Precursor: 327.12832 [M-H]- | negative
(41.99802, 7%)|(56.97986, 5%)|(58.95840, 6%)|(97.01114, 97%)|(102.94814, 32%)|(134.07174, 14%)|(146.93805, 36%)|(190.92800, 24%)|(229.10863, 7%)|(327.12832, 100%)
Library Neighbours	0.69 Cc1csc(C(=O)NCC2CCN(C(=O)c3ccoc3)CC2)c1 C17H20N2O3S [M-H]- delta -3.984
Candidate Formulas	C17H20N4OS (-0.6 ppm), C11H19F3N4O4 (-0.7 ppm), C18H26Cl2O (-1.4 ppm), C15H27Cl2FO2 (-4.9 ppm); 24 CHNOPSFCl formulas within 5 ppm
Formula	C17H20N4OS
Precursor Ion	C17H19N4OS-
Smiles	N(C(=O)c1ccc(C)s1)C1CCN(c2ncnc3c2CCC3)C1
Name	N-(1-{5H,6H,7H-CYCLOPENTA[D]PYRIMIDIN-4-YL}PYRROLIDIN-3-YL)-5-METHYLTHIOPHENE-2-CARBOXAMIDE
Instrument	Orbitrap ID-X
Collision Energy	merged NCE 20/30/60
